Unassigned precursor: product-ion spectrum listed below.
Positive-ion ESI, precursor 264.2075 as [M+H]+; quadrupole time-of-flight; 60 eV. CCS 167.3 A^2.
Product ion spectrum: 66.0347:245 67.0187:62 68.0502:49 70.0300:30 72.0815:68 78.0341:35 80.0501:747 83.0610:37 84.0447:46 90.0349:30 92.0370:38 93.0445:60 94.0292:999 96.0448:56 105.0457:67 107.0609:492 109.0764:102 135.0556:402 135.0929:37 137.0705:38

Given [M+H]+, one obtains M = 264.2075 - 1.0073 = 263.2002 Da.
Got 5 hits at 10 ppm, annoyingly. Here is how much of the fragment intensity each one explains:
C15H25N3O +1.8 ppm, 100%
C13H30NO2P -4.5 ppm, 5%
C14H30ClNO -5.2 ppm, 3%
C8H22FN9 +7.6 ppm, 19%
In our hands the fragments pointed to C15H25N3O: +1.8 ppm, RDBE 5.
Formulas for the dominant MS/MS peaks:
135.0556 C7H7N2O+, loss of C8H19N
109.0764 C6H9N2+, loss of C9H17NO
107.0609 C6H7N2+, loss of C9H19NO
105.0457 C6H5N2+, loss of C9H21NO
93.0445 C5H5N2+, loss of C10H21NO
80.0501 C5H6N+, loss of C10H20N2O
72.0815 C4H10N+, loss of C11H16N2O
Suggested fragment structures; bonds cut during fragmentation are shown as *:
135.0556 *C(=O)c1cnc(C)nc1C
109.0764 *c1cnc(C)nc1C
107.0609 *c1cnc(C)nc1C
105.0457 *c1cnc(C)nc1C
So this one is N-(butan-2-yl)-N-butyl-2,4-dimethylpyrimidine-5-carboxamide, C15H25N3O, with SMILES CCCCN(C(=O)c1cnc(C)nc1C)C(C)CC.
